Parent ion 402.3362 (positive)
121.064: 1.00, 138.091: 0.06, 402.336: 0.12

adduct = [M+H]+
formula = C26H43NO2
fragments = 138.091 C8H12NO+, 121.064 C8H9O+
class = Phenol ethers
smiles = C(=CCCCCCCCC)CCCCCCCC(=O)NCc1cccc(OC)c1
name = (9Z)-N-[(3-Methoxyphenyl)methyl]-9-octadecenamide
reported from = Lepidium meyenii
instrument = Orbitrap ID-X
collision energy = 30% (normalized)
